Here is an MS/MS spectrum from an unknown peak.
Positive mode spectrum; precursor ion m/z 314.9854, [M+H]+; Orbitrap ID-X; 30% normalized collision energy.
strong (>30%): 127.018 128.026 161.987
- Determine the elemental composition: C13H9Cl3N2O
- Elucidated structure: O=C(Nc1ccc(Cl)cc1)Nc1ccc(Cl)c(Cl)c1
- Library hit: Triclocarban
